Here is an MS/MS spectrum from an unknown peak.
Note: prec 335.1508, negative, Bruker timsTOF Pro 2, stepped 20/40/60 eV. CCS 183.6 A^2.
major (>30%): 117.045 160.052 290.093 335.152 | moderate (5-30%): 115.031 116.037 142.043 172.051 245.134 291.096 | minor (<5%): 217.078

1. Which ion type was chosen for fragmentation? [M-H]-
2. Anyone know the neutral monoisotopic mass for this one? 336.1586
3. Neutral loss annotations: C2H7N (dimethylamine or ethylamine) to 290.093
4. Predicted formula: C19H20N4O2
5. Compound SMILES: CN(C)C(=O)C(Cc1ccccc1)NC(=O)c1cccc2cn[nH]c12
